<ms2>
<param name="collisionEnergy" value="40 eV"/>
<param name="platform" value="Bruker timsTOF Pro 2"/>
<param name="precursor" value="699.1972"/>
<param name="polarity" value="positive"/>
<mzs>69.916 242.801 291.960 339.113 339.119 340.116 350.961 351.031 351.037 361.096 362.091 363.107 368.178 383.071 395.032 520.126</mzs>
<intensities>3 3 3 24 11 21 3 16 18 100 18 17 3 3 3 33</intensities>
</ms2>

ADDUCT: [2M+Na]+
FORMULA: C14H18N4O4S
SMILES: CC(C)(c1nnn(Cc2cccc3c2OCCO3)n1)S(C)(=O)=O
